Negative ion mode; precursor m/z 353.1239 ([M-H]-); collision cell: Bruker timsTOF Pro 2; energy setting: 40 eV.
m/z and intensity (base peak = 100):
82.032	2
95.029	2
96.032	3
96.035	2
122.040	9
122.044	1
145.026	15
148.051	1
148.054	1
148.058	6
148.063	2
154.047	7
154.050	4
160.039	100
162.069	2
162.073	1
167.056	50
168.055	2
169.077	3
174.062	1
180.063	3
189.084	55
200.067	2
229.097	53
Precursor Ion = C16H16F3N4O2-
Formula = C16H17F3N4O2
Rdbe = 9
Smiles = Cc1cc(NC(=O)N2CCN(c3ccc(C(F)(F)F)cc3)CC2)no1
Name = N-(5-methyl-1,2-oxazol-3-yl)-4-[4-(trifluoromethyl)phenyl]piperazine-1-carboxamide
